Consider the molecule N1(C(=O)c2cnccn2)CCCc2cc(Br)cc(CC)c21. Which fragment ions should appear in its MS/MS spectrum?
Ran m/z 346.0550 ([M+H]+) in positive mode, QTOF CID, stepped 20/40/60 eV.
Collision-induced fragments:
<peaks>
346.0555|78 C16H17BrN3O+
267.1371|100 C16H17N3O+
240.0255|32
239.0312|85 C11H14BrN+
238.0230|22 C11H13BrN+
224.0076|52 C10H11BrN+
188.1077|60 C12H14NO+
160.1123|23 C11H14N+
158.0969|24 C11H12N+
144.0812|64
132.0809|15
130.0655|17
107.0243|22 C5H3N2O+
79.0295|69 C4H3N2+
</peaks>
